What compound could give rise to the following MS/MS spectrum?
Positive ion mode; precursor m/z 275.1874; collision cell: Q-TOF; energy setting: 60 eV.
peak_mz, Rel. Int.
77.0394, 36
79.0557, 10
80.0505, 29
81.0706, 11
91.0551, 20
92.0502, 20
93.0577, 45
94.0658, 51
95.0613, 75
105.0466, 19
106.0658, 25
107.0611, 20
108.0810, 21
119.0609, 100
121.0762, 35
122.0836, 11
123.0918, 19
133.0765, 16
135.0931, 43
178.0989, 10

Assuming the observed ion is [M+H]+, M is 275.1874 - 1.0073 = 274.1801 Da.
Only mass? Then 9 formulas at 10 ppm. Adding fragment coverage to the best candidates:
C12H23FN4O2 -1.4 ppm, 56%
C15H22N4O +2.8 ppm, 100%
C8H19FN10 +8.4 ppm, 76%
Second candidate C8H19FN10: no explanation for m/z 178.0989. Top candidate C15H22N4O: C9H12N3O+.
C15H22N4O is favoured by the fragmentation data (+2.8 ppm; RDBE 7).
Fragment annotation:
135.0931 C8H11N2+, loss of C7H12N2O
119.0609 C7H7N2+, loss of C8H16N2O
95.0613 C5H7N2+, loss of C10H16N2O
94.0658 C6H8N+, loss of C9H15N3O
93.0577 C6H7N+, loss of C9H16N3O
Here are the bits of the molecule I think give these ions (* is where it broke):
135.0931 *Cc1c(C2CC2)cnn1C
119.0609 *c1c(C2CC2)cnn1C
95.0613 *Cc1c(*)cnn1C
94.0658 *NC1C2CCCC21
The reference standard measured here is 3-[(1R,5S)-bicyclo[3.1.0]hexan-6-yl]-1-[(4-cyclopropyl-1-methyl-1H-pyrazol-5-yl)methyl]urea, C15H22N4O, Cn1ncc(C2CC2)c1CNC(=O)NC1C2CCCC21.
